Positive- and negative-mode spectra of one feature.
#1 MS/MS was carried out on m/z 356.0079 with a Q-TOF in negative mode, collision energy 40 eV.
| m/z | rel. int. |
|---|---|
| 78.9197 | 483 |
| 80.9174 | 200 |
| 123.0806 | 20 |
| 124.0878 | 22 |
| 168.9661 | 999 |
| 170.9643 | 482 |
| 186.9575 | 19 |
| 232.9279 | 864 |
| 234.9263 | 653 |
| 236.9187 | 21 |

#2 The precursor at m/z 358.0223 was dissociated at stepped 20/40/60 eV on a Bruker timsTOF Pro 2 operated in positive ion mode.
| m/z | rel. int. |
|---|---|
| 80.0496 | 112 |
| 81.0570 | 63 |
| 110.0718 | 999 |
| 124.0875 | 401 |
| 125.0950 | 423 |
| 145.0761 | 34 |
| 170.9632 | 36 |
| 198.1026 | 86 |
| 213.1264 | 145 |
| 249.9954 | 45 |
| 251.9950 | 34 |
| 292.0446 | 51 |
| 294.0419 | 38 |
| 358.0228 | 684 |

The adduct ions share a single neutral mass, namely 357.0152 from 356.0079 as [M-H]-, 357.0150 from 358.0223 as [M+H]+.
Formula	C13H16BrN3O2S
Fragments	from the [M+H]+ precursor, 124.0875 C6H10N3+, 110.0718 C5H8N3+, 80.0496 C5H6N+
Smiles	Cc1cc(Br)ccc1S(=O)(=O)Nc1cc(C(C)C)n[nH]1
Name	4-bromo-2-methyl-N-[3-(propan-2-yl)-1H-pyrazol-5-yl]benzene-1-sulfonamide
